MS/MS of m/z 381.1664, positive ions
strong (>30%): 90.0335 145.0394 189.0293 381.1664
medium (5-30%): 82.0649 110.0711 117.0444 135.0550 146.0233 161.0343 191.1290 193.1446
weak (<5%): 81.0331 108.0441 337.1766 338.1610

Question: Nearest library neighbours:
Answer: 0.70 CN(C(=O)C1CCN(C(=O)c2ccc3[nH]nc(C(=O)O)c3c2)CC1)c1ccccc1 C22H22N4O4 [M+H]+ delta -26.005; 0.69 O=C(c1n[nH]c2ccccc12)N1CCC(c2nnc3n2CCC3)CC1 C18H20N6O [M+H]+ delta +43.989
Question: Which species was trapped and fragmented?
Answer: [M+H]+
Question: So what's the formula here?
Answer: C19H20N6O3
Question: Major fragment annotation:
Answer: 189.0293 C9H5N2O3+; 145.0394 C8H5N2O+; 90.0335 C6H4N+
Question: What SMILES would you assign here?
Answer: O=C(c1cccc(-c2noc(=O)[nH]2)c1)N1CCC(c2nnc3n2CCC3)CC1
Question: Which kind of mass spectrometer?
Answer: Orbitrap ID-X
Question: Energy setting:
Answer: stepped or merged NCE 20/45/60
